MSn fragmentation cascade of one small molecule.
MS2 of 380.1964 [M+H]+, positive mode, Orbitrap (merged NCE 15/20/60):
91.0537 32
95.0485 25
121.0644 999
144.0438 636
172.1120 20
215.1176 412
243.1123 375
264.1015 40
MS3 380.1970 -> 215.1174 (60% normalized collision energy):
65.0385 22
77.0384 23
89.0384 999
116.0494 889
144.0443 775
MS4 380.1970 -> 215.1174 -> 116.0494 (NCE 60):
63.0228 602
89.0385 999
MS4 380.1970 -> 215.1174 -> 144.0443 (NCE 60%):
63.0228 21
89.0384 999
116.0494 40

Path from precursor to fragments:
C22H26N3O3+ -(C9H11NO2)-> C13H15N2O+ -(C5H9NO)-> C8H6N+
C22H26N3O3+ -(C9H11NO2)-> C13H15N2O+ -(C4H9N)-> C9H6NO+
Elemental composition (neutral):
C22H25N3O3
Name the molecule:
EiM08-08769
Annotated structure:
COc1ccc(CNC(=O)C(NC(=O)c2cc3ccccc3[nH]2)C(C)C)cc1
